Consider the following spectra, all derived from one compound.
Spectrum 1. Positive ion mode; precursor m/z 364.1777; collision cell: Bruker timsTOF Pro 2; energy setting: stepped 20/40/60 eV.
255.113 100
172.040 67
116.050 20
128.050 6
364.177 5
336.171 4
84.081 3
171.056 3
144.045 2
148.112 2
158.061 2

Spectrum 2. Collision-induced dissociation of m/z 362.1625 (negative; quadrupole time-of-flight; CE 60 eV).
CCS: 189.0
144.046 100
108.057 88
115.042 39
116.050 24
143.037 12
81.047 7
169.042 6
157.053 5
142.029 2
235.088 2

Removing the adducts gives 363.1704 from 364.1777 as [M+H]+; 363.1698 from 362.1625 as [M-H]-.
1. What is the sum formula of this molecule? C20H21N5O2
2. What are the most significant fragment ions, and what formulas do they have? from the [M+H]+ precursor, 255.113 C15H15N2O2+, 172.040 C10H6NO2+, 128.050 C9H6N+, 116.050 C8H6N+, 84.081 C5H10N+
3. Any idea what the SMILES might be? c1ccc2cc(C(=O)N3CCCC3Cn3cc(C4CC4)nn3)c(=O)[nH]c2c1
